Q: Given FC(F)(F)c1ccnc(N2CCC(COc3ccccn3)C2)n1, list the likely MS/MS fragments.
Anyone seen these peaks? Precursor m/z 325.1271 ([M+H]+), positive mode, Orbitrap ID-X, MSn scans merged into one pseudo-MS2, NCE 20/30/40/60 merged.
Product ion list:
mz,intensity
51.004,9
55.054,5
67.054,5
75.999,5
79.029,7
97.020,7
100.019,10
102.015,9
129.026,16
165.027,13
176.043,70
182.052,15
202.059,34
228.074,5
230.090,100
325.127,8
